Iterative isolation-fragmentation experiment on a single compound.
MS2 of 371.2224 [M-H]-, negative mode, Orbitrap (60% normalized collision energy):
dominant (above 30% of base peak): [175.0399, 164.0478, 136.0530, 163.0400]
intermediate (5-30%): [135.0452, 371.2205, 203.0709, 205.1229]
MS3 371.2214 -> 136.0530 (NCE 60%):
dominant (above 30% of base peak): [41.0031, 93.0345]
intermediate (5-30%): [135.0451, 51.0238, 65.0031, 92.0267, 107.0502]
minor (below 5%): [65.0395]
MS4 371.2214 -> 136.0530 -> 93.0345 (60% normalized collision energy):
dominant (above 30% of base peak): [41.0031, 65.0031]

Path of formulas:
C23H31O4- -(C15H23O2)-> C8H8O2- -(C2H3O)-> C6H5O-
Q: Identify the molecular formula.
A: C23H32O4
Q: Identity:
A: LL-Z1272.Episilon
Q: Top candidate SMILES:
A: CC(=CCc1c(O)cc(C)c(C=O)c1O)CCC1(C)C(C)CCC(=O)C1C
